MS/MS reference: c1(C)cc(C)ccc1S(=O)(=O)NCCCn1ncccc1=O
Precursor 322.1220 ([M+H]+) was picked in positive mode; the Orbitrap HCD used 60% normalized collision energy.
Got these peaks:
[137.0706,100] [C7H9N2O+] [136.0866,17] [C7H10N3+] [127.0498,10] [109.0392,87] [C5H5N2O+] [105.0695,55] [C8H9+] [97.0392,47] [C4H5N2O+] [81.0443,11] [C4H5N2+] [79.0539,12]
